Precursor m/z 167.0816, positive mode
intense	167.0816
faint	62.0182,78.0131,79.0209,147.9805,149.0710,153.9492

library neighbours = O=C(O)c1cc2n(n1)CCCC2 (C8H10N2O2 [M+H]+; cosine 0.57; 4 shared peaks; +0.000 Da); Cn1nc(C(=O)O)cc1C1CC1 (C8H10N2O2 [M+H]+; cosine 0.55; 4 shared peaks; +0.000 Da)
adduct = [M+H]+
neutral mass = 166.0742
formula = C8H10N2O2
rdbe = 5
smiles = O=C(O)c1cn2c(n1)CCCC2
instrument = Orbitrap ID-X
collision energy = NCE 20
